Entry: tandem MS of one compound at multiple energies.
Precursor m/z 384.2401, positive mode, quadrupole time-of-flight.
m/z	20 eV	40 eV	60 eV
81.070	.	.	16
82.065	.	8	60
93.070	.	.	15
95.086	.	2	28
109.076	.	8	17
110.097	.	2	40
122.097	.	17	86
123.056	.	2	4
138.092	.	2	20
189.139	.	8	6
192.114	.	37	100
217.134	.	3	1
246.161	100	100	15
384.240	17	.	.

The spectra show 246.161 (C14H20N3O+) as the strongest signal at low energy, with 192.114 (C10H14N3O+) taking its place at high energy.
1. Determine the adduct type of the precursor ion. [M+H]+
2. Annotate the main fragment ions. 246.161 C14H20N3O+; 192.114 C10H14N3O+; 122.097 C8H12N+; 110.097 C7H12N+; 109.076 C6H9N2+; 95.086 C7H11+; 93.070 C7H9+; 81.070 C6H9+
3. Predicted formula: C21H29N5O2
4. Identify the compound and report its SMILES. C1CCC(c2noc(CN3CC4CCCC4(c4nc(CC5CC5)no4)C3)n2)C1
